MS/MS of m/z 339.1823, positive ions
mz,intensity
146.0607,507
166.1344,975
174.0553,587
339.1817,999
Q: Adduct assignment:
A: [M+H]+
Q: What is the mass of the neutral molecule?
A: 338.1743
Q: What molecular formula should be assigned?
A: C19H22N4O2
Q: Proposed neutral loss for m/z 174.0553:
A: C9H15N3
Q: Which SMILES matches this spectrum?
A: Cc1cc(C2CCCN(C(=O)CN3Cc4ccccc4C3=O)C2)n[nH]1
Q: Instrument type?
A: Bruker timsTOF Pro 2
Q: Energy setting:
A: 20 eV
Q: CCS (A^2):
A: 177.3
